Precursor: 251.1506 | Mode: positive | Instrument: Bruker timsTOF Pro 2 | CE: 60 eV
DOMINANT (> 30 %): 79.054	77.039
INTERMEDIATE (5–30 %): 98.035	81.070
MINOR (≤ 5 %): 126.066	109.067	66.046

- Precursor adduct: [M+H]+
- Deduce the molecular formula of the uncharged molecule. C12H18N4O2
- Connectivity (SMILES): CC1CC2(C(=O)NCCCc3nc(=O)[nH][nH]3)CC12
